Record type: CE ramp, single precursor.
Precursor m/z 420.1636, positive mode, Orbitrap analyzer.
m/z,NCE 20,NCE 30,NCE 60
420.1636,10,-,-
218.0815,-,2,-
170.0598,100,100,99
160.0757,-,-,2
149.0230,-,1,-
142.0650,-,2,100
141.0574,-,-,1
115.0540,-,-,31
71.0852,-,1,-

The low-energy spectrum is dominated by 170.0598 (C11H8NO+), the high-energy spectrum by 142.0650 (C10H8N+).
Anyone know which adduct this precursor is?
[M+H]+
Fragment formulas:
170.0598 C11H8NO+, 142.0650 C10H8N+
Deduce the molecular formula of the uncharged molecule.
C20H20F3N5O2
Molecular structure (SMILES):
Cn1c(C(F)(F)F)nn(C2CCN(C(=O)c3ccc(-n4cccc4)cc3)CC2)c1=O
